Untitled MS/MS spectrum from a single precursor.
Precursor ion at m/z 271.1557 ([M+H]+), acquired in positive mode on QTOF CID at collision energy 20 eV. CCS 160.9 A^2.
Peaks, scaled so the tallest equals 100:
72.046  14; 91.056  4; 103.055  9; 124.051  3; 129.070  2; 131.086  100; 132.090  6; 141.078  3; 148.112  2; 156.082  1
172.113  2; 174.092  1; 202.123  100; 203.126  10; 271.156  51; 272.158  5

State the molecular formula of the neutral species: C15H18N4O. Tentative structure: O=C(CCn1ccnn1)NCC1(c2ccccc2)CC1. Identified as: N-[(1-phenylcyclopropyl)methyl]-3-(1H-1,2,3-triazol-1-yl)propanamide.
